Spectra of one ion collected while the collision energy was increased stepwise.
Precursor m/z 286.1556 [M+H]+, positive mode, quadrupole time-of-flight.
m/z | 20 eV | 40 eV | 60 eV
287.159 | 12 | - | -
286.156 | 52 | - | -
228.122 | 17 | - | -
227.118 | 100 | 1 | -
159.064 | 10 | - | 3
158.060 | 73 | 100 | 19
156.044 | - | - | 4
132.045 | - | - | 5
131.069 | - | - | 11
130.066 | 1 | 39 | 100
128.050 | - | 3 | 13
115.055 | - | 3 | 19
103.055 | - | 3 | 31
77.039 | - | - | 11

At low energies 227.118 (C14H15N2O+) dominates the spectrum; 130.066 (C9H8N+) does so at high energies.
Q: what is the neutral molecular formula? C16H19N3O2. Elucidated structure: N(C)C(=O)C1CCCN1Cc1cc2ccccc2[nH]c1=O.
